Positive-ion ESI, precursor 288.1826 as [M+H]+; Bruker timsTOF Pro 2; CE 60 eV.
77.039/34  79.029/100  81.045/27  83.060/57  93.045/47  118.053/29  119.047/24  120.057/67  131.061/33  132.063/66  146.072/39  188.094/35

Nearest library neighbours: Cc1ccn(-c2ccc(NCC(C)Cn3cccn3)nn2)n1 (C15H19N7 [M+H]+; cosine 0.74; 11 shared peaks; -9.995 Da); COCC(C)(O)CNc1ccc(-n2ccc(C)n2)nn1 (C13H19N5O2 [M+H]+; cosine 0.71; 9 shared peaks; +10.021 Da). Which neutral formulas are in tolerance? C15H21N5O (+2.5 ppm), C13H26N3O2P (-3.3 ppm), C14H26ClN3O (-3.9 ppm), C9H23F2N5O3 (-5.5 ppm), C10H21F4N5 (+7.0 ppm); 10 CHNOPSFCl formulas within 10 ppm. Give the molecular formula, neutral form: C15H21N5O. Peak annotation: 188.094 C9H10N5+; 146.072 C8H8N3+; 131.061 C8H7N2+; 120.057 C6H6N3+; 118.053 C7H6N2+; 83.060 C4H7N2+; 79.029 C4H3N2+; 77.039 C6H5+. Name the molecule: 2-{1-[6-(3-methyl-1H-pyrazol-1-yl)pyridazin-3-yl]piperidin-3-yl}ethan-1-ol. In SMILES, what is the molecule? Cc1ccn(-c2ccc(N3CCCC(CCO)C3)nn2)n1.
